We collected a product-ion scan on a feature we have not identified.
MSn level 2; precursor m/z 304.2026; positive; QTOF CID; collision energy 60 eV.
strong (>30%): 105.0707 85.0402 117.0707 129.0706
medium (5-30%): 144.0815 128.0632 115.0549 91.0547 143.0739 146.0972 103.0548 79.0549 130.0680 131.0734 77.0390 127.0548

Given [M+H]+, one obtains M = 304.2026 - 1.0073 = 303.1953 Da.
Within 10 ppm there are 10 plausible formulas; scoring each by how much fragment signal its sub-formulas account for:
C10H25N9S -0.1 ppm, 32%
C14H26FN3O3 -1.6 ppm, 19%
C17H25N3O2 +2.1 ppm, 97%
C10H22FN9O +7.2 ppm, 55%
C12H23F2N7 -9.8 ppm, 38%
Fragment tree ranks C17H25N3O2 first (+2.1 ppm, RDBE 7).
Explaining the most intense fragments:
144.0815 C10H10N+, loss of C7H16N2O2
129.0706 C10H9+, loss of C7H17N3O2
128.0632 C10H8+, loss of C7H18N3O2
117.0707 C9H9+, loss of C8H17N3O2
115.0549 C9H7+, loss of C8H19N3O2
105.0707 C8H9+, loss of C9H17N3O2
85.0402 C3H5N2O+, loss of C14H21NO
Here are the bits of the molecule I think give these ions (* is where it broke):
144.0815 *CC1Cc2ccccc2CN1
105.0707 *Cc1ccccc1C*
The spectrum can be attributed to 3-(2-hydroxypropan-2-yl)-N-[(1,2,3,4-tetrahydroisoquinolin-3-yl)methyl]azetidine-1-carboxamide, C17H25N3O2, c12ccccc1CC(CNC(=O)N1CC(C(C)(C)O)C1)NC2.
